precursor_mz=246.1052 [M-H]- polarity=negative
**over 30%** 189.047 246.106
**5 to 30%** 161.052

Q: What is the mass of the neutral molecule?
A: 247.1121
Q: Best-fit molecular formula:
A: C13H14FN3O
Q: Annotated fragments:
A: 189.047 C10H6FN2O-; 161.052 C9H6FN2-
Q: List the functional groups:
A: amide; benzene ring; imidazole; aryl fluoride
Q: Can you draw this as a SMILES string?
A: O=C(CCc1nc2c(F)cccc2[nH]1)NC1CC1
Q: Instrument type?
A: Bruker timsTOF Pro 2
Q: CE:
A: 20 eV
Q: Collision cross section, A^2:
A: 154.5
